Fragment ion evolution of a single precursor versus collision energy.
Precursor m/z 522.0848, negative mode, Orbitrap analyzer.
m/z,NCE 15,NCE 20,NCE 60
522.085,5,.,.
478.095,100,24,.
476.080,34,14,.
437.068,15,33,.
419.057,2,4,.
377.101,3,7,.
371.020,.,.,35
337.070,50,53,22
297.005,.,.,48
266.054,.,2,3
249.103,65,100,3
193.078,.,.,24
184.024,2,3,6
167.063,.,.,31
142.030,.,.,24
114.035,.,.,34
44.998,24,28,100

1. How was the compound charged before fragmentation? [M+HCOO]-
2. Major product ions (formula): 478.095 C21H16F4N5O2S-; 476.080 C21H14F4N5O2S-; 193.078 C10H10FN2O-; 167.063 C8H8FN2O-; 114.035 C8H4N-
3. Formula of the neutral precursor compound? C21H15F4N5O2S
4. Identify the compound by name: apalutamide
5. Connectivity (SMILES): CNC(=O)c1ccc(N2C(=S)N(c3cnc(C#N)c(C(F)(F)F)c3)C(=O)C23CCC3)cc1F
